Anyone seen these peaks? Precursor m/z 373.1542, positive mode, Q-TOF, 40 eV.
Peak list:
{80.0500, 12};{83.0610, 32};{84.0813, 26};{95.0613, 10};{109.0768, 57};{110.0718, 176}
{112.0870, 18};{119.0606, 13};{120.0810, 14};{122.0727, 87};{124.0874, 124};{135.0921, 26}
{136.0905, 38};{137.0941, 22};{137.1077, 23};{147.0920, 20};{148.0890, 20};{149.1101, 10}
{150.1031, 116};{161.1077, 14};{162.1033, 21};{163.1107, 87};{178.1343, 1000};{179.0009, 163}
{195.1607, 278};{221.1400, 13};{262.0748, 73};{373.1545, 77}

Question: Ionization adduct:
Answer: [M+H]+
Question: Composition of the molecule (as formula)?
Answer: C18H21ClN6O
Question: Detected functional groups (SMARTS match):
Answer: amide, benzene ring, piperidine, pyrazole, aryl chloride
Question: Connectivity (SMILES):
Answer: Cc1cc(N2CCCC(NC(=O)c3n[nH]c4ccc(Cl)cc34)C2)n(C)n1
